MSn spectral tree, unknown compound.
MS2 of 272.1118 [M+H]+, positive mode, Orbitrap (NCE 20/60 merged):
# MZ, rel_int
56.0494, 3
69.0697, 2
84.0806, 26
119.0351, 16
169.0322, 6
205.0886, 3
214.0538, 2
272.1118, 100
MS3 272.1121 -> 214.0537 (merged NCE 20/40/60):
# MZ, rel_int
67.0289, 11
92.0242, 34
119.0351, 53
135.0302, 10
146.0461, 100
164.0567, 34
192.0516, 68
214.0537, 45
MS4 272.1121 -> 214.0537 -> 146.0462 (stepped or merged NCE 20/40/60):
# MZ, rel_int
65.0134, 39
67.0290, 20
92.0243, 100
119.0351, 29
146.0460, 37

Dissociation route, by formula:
C11H13F3N5+ -(CH8F2)-> C10H5FN5+ -(C4HF)-> C6H4N5+
Formula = C11H12F3N5
Smiles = FC(F)(F)c1nc(N2CCCCC2)c2[nH]cnc2n1
